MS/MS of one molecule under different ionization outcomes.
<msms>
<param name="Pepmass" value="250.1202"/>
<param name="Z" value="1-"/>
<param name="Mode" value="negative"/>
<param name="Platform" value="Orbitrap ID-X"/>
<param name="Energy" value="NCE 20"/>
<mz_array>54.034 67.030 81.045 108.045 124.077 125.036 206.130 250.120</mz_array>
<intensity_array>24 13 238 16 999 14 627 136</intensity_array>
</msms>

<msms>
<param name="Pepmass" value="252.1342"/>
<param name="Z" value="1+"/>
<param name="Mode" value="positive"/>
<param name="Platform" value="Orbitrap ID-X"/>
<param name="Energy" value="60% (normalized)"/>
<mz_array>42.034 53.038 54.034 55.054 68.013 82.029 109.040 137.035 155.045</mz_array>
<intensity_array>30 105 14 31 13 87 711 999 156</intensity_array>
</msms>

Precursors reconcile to 251.1275 from 250.1202 as [M-H]-; 251.1269 from 252.1342 as [M+H]+.
Determine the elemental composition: C12H17N3O3
Key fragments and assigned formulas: from the [M-H]- precursor, 206.130 C11H16N3O-; 124.077 C7H10NO-; 81.045 C4H5N2-
Structure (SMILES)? CC1CCN(C(=O)c2c(C(=O)O)cnn2C)CC1
